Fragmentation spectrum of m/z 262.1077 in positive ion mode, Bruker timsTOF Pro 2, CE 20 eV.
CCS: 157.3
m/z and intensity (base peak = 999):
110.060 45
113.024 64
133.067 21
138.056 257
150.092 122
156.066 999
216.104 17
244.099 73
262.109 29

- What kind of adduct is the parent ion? [M+H]+
- What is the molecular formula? C14H15NO4
- Identify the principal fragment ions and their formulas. 244.099 C14H14NO3+; 156.066 C7H10NO3+; 150.092 C9H12NO+; 138.056 C7H8NO2+; 113.024 C5H5O3+
- Compound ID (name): 2-(2,3,4,5-tetrahydro-1,4-benzoxazepine-4-carbonyl)cyclopropane-1-carboxylic acid
- What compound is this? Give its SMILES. O=C(O)C1CC1C(=O)N1CCOc2ccccc2C1
